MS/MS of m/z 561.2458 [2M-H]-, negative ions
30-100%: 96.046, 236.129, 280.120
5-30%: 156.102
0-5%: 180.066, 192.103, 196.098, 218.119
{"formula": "C14H19NO5", "fragments": "280.120 C14H18NO5-, 236.129 C13H18NO3-, 156.102 C8H14NO2-, 96.046 C5H6NO-", "rdbe": "6", "smiles": "CC1CCC(CCC(=O)NCc2ccc(C(=O)O)o2)O1", "instrument": "Bruker timsTOF Pro 2", "collision_energy": "40 eV", "ccs": "232.4"}
